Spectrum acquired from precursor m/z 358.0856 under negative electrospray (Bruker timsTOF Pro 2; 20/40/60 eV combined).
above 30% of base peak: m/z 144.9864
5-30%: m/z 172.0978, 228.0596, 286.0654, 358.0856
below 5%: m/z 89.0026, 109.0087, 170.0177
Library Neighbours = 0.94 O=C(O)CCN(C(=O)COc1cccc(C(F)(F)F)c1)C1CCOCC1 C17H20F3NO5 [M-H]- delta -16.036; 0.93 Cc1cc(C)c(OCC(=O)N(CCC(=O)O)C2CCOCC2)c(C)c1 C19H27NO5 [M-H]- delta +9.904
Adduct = [M-H]-
Candidate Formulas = C16H19ClFNO5 (-2.0 ppm), C7H18ClF4N7OS (+2.9 ppm), C19H19Cl2N3 (-7.6 ppm), C16H17F3NO3P (+8.5 ppm); 104 CHNOPSFCl formulas within 10 ppm
Formula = C16H19ClFNO5
Fragments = 286.0654 C13H14ClFNO3-; 228.0596 C11H12ClFNO-; 144.9864 C6H3ClFO-
Name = 3-[2-(3-chloro-4-fluorophenoxy)-N-(oxan-4-yl)acetamido]propanoic acid
Smiles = O=C(O)CCN(C(=O)COc1ccc(F)c(Cl)c1)C1CCOCC1
